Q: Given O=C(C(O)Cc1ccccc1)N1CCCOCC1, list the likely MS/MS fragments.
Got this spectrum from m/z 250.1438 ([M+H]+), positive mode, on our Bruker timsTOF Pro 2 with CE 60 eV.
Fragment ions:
105.0706	2
103.0552	100
102.0928	8
102.0481	4
101.0390	3
91.0551	12
79.0553	6
77.0394	94
74.0611	13
70.0293	3
Ion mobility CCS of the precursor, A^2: 155.9
